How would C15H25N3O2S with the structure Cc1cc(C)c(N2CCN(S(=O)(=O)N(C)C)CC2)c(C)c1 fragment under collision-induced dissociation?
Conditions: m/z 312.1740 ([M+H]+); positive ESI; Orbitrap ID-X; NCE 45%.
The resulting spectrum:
56.0492 | 3 = C3H6N+
160.1117 | 5 = C11H14N+
162.1272 | 100 = C11H16N+
203.1538 | 6 = C13H19N2+
204.1616 | 2 = C13H20N2+
